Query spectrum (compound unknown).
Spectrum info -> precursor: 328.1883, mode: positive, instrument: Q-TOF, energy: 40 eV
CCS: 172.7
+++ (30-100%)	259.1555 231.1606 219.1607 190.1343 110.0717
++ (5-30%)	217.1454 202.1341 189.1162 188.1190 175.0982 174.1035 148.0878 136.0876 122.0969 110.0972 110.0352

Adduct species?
[M+H]+
Proposed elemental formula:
C16H21N7O
2D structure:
O=C(Cn1cncn1)N1CC(c2nc(C3CC3)n[nH]2)C(C2CC2)C1
